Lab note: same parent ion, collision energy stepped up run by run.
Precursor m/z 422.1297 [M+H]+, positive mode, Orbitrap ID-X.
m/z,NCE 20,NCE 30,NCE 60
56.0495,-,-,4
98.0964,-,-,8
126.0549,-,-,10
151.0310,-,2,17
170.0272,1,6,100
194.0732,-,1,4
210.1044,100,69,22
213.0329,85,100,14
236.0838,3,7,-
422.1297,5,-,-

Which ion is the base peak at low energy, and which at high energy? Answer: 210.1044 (C12H17ClN+) and 170.0272 (C7H8NO2S+), respectively.
Main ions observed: 213.0329 C8H9N2O3S+, 210.1044 C12H17ClN+, 170.0272 C7H8NO2S+, 151.0310 C9H8Cl+
Which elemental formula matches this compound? C20H24ClN3O3S
In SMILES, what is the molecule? CS(=O)(=O)c1cccnc1CNC(=O)N1CCC(C)(c2ccc(Cl)cc2)CC1
